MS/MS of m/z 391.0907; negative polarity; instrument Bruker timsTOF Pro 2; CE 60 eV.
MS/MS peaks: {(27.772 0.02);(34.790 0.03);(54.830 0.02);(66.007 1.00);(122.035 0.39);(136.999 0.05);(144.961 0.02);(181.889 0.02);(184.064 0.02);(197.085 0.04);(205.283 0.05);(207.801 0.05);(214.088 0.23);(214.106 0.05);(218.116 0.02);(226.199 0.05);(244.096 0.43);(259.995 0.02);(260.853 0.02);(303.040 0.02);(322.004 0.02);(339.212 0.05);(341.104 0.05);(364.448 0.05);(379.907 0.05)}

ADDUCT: [M-H]-
FORMULA: C17H20N4O3S2
GROUPS: amide, aniline nitrogen, thioether, benzene ring
SMILES: n1nc(N)sc1SCC(=O)NC1(c2ccc3c(c2)OCCO3)CCCC1
